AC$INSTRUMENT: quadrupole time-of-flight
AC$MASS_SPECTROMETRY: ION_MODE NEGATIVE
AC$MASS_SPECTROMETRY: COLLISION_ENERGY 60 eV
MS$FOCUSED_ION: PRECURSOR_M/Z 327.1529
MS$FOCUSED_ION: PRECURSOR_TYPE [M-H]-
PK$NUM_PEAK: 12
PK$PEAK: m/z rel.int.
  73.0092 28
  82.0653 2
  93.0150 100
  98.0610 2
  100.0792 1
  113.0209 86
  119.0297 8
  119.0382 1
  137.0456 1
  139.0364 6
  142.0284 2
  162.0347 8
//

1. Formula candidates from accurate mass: C11H28N4O3S2 (-0.3 ppm), C16H22F2N2O3 (+1.0 ppm), C13H27Cl2FN4 (+1.5 ppm), C10H23F2N6O2P (+4.1 ppm), C24H21F (-7.8 ppm); 43 CHNOPSFCl formulas within 10 ppm
2. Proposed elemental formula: C16H22F2N2O3
3. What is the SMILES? CC(NC(=O)N1CCCC(OCCO)C1)c1cccc(F)c1F
